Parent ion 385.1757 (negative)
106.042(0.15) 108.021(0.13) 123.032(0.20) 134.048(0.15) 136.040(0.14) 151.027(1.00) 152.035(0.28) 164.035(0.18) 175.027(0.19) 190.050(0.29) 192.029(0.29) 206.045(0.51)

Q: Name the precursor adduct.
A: [M-H]-
Q: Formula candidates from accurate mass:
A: C14H29ClF2N6S (-0.3 ppm), C14H23FN8O4 (+0.9 ppm), C21H26N2O5 (-3.1 ppm), C9H23F5N8O3 (+4.3 ppm); 43 CHNOPSFCl formulas within 5 ppm
Q: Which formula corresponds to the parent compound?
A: C21H26N2O5
Q: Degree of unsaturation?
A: 10
Q: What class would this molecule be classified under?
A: Benzoxazines / Benzoxazinones
Q: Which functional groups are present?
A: lactam, phenol, alcohol, methoxy, secondary amine, benzene ring
Q: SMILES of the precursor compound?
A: COc1ccc(CC(C)(C)NCC(O)c2cc(O)cc3c2OCC(=O)N3)cc1
Q: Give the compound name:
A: Olodaterol
Q: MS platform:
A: Orbitrap ID-X
Q: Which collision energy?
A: 60% (normalized)
